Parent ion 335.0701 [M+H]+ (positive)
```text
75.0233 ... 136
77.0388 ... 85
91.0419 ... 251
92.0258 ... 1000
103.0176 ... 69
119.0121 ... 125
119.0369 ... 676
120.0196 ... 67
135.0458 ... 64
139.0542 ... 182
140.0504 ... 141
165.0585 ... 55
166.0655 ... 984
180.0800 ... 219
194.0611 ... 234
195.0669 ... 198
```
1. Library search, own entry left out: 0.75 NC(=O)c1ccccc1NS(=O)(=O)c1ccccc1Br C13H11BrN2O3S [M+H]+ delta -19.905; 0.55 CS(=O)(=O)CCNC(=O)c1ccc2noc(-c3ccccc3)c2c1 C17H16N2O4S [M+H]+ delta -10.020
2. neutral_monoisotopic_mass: 334.0623
3. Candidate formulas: C15H12ClFN4O2 (-1.4 ppm), C15H14N2O5S (+1.4 ppm), C16H7FN6O2 (+4.1 ppm), C15H21Cl2O2P (-8.4 ppm), C11H16ClN4O4P (+9.1 ppm); 100 CHNOPSFCl formulas within 10 ppm
4. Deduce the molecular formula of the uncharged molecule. C15H14N2O5S
5. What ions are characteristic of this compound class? 77.0388 = phenyl
6. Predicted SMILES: COC(=O)c1ccc(S(=O)(=O)Nc2ccccc2C(N)=O)cc1
7. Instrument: Bruker timsTOF Pro 2
8. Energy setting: 60 eV
9. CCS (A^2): 174.8
